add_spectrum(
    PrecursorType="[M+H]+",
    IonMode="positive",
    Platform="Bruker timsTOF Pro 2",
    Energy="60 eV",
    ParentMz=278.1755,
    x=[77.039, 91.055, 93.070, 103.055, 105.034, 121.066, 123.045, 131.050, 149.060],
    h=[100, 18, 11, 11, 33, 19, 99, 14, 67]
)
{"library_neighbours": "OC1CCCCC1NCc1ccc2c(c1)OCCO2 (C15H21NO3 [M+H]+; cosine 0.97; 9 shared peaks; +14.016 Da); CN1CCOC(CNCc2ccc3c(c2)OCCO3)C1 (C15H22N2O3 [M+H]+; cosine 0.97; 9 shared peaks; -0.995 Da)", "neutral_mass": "277.1678", "candidate_formulas": "C16H23NO3 (+1.6 ppm), C14H25F2NS (+2.3 ppm), C11H24ClN5O (+4.6 ppm), C9H20FN7O2 (+7.1 ppm), C14H20FN5 (-7.4 ppm); 8 CHNOPSFCl formulas within 10 ppm", "formula": "C16H23NO3", "fragments": "149.060 C9H9O2+; 131.050 C9H7O+; 123.045 C7H7O2+; 121.066 C8H9O+; 105.034 C7H5O+; 103.055 C8H7+; 91.055 C7H7+; 77.039 C6H5+", "smiles": "CCOC1CCCN(Cc2ccc3c(c2)OCCO3)C1"}
